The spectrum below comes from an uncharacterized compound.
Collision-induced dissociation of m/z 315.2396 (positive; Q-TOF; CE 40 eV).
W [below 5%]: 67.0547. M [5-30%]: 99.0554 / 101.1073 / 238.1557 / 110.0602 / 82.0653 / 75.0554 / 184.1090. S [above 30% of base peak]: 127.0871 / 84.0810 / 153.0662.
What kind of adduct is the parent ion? [M+H]+
Uncharged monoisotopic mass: 314.2318
Precursor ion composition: C15H31N4O3+
What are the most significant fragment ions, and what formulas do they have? 238.1557 C12H20N3O2+; 153.0662 C7H9N2O2+; 127.0871 C6H11N2O+; 110.0602 C6H8NO+; 101.1073 C5H13N2+; 99.0554 C4H7N2O+; 84.0810 C5H10N+; 82.0653 C5H8N+
Interpret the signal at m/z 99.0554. C4H7N2O+
Which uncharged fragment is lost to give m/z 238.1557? C3H11NO
Notable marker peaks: 84.0810 = tetrahydropyridinium (piperidine type)
Assigned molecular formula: C15H30N4O3
What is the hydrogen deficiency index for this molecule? 3
Does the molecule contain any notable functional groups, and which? urea; piperidine
What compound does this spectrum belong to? N-(2-ethoxypentyl)-4-[(methylcarbamoyl)amino]piperidine-1-carboxamide
Which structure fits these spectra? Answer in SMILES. C(NC(=O)N1CCC(NC(=O)NC)CC1)C(CCC)OCC
